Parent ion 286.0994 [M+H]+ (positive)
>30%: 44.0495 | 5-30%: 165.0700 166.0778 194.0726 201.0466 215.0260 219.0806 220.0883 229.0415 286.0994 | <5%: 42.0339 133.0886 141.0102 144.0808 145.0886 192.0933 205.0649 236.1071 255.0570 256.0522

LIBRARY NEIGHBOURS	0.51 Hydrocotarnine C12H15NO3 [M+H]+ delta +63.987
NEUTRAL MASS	285.0920
CANDIDATE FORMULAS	C17H16ClNO (+0.3 ppm), C8H12FN9S (+0.3 ppm), C10H15F4N3S (-0.6 ppm), C7H14ClF2N7O (+1.7 ppm), C15H12FN3O2 (+2.7 ppm); 15 CHNOPSFCl formulas within 5 ppm
FORMULA	C17H16ClNO
PRECURSOR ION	C17H17ClNO+
RDBE	10
SMILES	CN1CC2c3ccccc3Oc3ccc(Cl)cc3C2C1
NAME	Asenapine
INSTRUMENT	Orbitrap ID-X
COLLISION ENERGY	NCE 45%
